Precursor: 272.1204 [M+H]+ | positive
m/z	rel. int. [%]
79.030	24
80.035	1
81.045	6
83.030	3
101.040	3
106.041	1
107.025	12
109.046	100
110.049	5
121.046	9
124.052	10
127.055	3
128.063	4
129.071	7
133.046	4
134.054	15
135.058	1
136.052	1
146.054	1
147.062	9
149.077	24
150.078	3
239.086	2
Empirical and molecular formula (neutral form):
C15H14FN3O
Key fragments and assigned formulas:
149.077 C10H10F+; 134.054 C9H7F+; 124.052 C5H6N3O+; 109.046 C7H6F+; 107.025 C5H3N2O+
Give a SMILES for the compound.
O=C(NCC1(c2ccc(F)cc2)CC1)c1cnccn1
Instrument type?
Bruker timsTOF Pro 2
Energy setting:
40 eV
